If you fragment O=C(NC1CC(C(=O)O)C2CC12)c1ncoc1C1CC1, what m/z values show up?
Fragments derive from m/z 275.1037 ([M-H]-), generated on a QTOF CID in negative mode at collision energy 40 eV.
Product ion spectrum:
Major: m/z 108.046; 151.052
Moderate: m/z 80.050; 122.048; 123.046; 140.072; 150.044; 166.050
Minor: m/z 65.999; 109.004; 110.013; 231.114
Collision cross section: 163.3
